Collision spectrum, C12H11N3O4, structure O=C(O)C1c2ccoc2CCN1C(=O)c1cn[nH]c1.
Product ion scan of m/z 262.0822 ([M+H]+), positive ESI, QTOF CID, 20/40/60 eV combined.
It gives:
- large (> 30 %): 95.025 [C4H3N2O+] 122.060 [C7H8NO+] 168.066 [C8H10NO3+]
- medium (5–30 %): 139.040 [C7H7O3+] 216.078 [C11H10N3O2+]
- small (≤ 5 %): 94.066 [C6H8N+] 111.045 [C6H7O2+] 121.029 [C7H5O2+] 150.055 [C8H8NO2+] 151.040 [C8H7O3+]
